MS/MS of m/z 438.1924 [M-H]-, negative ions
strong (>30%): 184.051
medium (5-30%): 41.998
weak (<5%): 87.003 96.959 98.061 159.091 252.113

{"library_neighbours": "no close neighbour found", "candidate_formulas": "C17H31ClFN5O5 (-0.2 ppm), C14H33F3N5O3PS (+0.7 ppm), C18H35ClFN5S2 (-2.2 ppm), C26H25N5O2 (-2.6 ppm); 63 CHNOPSFCl formulas within 5 ppm", "formula": "C26H25N5O2", "fragments": "252.113 C15H14N3O-; 184.051 C10H6N3O-; 159.091 C10H11N2-; 41.998 CNO-", "diagnostic_ions": "41.998 = cyanate", "smiles": "c1cccc2c1oc1c(N3CCC(C(=O)NCCc4c[nH]c5ccccc45)CC3)ncnc12", "instrument": "Orbitrap ID-X", "collision_energy": "NCE 60"}
